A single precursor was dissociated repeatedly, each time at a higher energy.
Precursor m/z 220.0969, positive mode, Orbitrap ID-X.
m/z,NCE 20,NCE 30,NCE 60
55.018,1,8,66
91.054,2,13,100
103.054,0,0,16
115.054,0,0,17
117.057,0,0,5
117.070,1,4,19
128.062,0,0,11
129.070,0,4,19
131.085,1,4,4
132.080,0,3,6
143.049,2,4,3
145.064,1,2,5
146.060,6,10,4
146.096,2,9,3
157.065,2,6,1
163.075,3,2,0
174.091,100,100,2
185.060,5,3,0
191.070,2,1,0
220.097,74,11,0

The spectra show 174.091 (C11H12NO+) as the strongest signal at low energy, with 91.054 (C7H7+) taking its place at high energy.
adduct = [M+H]+
formula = C12H13NO3
smiles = O=C1CCC(C(=O)O)(c2ccccc2)CN1
